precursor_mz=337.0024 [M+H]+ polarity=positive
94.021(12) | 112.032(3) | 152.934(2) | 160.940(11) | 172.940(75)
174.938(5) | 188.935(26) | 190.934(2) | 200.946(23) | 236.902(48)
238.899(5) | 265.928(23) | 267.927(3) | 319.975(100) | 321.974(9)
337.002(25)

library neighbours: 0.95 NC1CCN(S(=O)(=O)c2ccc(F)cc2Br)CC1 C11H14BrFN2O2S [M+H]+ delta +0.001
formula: C11H14BrFN2O2S
fragments: 319.975 C11H12BrFNO2S+; 236.902 C6H3BrFO2S+; 172.940 C6H3BrF+
smiles: NC1CCCN(S(=O)(=O)c2ccc(F)cc2Br)C1
instrument: Bruker timsTOF Pro 2
collision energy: stepped 20/40/60 eV
ccs: 162.9
